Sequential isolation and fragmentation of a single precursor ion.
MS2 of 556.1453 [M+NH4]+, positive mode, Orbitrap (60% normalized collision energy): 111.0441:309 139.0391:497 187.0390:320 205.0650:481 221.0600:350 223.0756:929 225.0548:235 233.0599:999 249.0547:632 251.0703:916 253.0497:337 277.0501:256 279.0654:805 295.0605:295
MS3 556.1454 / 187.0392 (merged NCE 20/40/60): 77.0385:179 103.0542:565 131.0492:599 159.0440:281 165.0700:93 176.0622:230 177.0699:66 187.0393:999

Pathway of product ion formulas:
C27H26NO12+, minus C16H19NO9 gives C11H7O3+
Question: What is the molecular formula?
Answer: C27H22O12
Question: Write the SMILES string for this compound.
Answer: O=C(O)C=Cc1ccc(O)c2c1C(C(=O)OC(Cc1ccc(O)c(O)c1)C(=O)O)C(c1ccc(O)c(O)c1)O2
